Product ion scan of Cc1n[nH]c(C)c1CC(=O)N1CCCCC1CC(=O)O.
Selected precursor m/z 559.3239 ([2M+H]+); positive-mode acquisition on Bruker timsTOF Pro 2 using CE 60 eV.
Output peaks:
144.1024  100 C7H14NO2+
109.0765  75 C6H9N2+
84.0811  59 C5H10N+
220.1448  18 C12H18N3O+
280.1659  17 C14H22N3O3+
137.0716  5 C7H9N2O+
155.0822  4
262.1553  3 C14H20N3O2+
176.0826  2 C9H10N3O+
